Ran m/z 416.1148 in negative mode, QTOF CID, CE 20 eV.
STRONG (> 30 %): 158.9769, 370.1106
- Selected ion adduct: [M+HCOO]-
- Anyone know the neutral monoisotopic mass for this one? 371.1167
- Formula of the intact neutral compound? C17H23Cl2N3O2
- Parent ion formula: C18H24Cl2N3O4-
- Write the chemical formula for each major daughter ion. 370.1106 C17H22Cl2N3O2-, 158.9769 C7H5Cl2-
- Tentative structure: CN(C)C(=O)CN1CCC(NC(=O)Cc2ccc(Cl)c(Cl)c2)CC1
